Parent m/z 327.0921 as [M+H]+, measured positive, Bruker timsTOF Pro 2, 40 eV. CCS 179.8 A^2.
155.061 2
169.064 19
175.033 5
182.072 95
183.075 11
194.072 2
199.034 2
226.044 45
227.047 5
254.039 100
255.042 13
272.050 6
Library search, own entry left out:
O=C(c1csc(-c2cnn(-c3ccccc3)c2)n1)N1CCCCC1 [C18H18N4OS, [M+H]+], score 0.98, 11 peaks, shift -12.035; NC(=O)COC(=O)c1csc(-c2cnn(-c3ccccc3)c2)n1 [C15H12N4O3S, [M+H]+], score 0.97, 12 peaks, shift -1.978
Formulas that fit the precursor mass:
C10H20Cl2N6S (+0.3 ppm), C10H19ClF4N2OS (+1.7 ppm), C16H14N4O2S (+3.3 ppm), C13H18N4O2S2 (-7.0 ppm); 81 CHNOPSFCl formulas within 10 ppm
Give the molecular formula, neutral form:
C16H14N4O2S
Annotate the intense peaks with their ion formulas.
254.039 C13H8N3OS+; 226.044 C12H8N3S+
Functional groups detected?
amide, alcohol, benzene ring, pyrazole, thiazole
Inferred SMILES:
O=C(c1csc(-c2cnn(-c3ccccc3)c2)n1)N1CC(O)C1
